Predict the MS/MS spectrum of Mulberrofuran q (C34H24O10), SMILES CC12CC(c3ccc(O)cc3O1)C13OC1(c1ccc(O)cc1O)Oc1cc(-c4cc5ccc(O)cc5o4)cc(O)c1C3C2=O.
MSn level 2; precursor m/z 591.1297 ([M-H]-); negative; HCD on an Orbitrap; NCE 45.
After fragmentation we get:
109.0289 100 C6H5O2-
373.0710 25 C22H13O6-
481.0923 23 C28H17O8-
372.0630 15 C22H12O6-
293.0445 14 C17H9O5-
136.0158 5 C7H4O3-
463.0818 4 C28H15O7-
345.0760 4 C21H13O5-
453.0975 4 C27H17O7-
135.0081 4 C7H3O3-
65.0390 3 C5H5-
359.0555 3 C21H11O6-
